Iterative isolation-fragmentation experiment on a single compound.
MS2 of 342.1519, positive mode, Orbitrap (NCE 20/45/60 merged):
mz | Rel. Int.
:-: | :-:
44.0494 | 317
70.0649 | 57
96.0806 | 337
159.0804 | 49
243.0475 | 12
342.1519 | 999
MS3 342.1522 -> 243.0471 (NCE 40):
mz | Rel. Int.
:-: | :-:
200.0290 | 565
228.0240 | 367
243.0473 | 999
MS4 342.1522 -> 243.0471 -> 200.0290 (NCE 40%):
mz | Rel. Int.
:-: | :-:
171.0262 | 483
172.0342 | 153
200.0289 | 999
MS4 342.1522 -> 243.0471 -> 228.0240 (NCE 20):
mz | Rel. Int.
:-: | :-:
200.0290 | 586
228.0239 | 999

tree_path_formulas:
C20H24NO2S+ -(C6H13N)-> C14H11O2S+ -(C2H3O)-> C12H8OS+
C20H24NO2S+ -(C6H13N)-> C14H11O2S+ -(CH3)-> C13H8O2S+
- How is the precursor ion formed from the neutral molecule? [M+H]+
- Provide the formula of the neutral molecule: C20H23NO2S
- Elucidated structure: COc1ccc2c(c1)C(C1CCN(C)CC1)Oc1ccccc1S2
